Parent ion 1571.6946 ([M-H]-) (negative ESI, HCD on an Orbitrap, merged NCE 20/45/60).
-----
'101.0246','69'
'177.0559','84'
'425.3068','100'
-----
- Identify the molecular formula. C75H112O35
- How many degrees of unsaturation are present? 20
- What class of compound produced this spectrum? Lipids and lipid-like molecules / Prenol lipids
- Any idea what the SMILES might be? C1(O)C(O)C(CO)OC(OC2COC(OC3C(C)OC(OC4C(OC(=O)C56CCC(C)(C)CC5C5=CCC7C8(C)CC(O)C(OC9OC(CO)C(O)C(O)C9O)C(C)(C(=O)O)C8CCC7(C)C5(CO)CC6)OC(C)C(OC(=O)C=Cc5ccc(OC)cc5)C4OC4OC(C)C(O)C(O)C4O)C(O)C3O)C(O)C2O)C1O
- Which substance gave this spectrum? Senegin III
- Which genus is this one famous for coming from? Polygala
